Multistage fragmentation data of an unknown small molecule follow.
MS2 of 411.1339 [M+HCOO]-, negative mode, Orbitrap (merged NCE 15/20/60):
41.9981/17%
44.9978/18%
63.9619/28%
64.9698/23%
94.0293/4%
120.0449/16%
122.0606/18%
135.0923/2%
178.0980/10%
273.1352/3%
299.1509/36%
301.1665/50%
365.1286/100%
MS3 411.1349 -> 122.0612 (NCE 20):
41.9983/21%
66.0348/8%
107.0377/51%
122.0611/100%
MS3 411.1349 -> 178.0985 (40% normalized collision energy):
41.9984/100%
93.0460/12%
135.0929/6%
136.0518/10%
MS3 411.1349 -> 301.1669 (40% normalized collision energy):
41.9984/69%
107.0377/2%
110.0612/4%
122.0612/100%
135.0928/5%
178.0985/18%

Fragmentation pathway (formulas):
C17H23N4O6S- -(C10H15N3O5S)-> C7H8NO-
C17H23N4O6S- -(C8H11NO5S)-> C9H12N3O-
C17H23N4O6S- -(CH2O4S)-> C16H21N4O2-
What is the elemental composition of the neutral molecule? C16H22N4O4S. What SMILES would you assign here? CC(C)Nc1ccc(C(=O)N2CC3(C2)C(C(N)=O)CCS3(=O)=O)cn1.
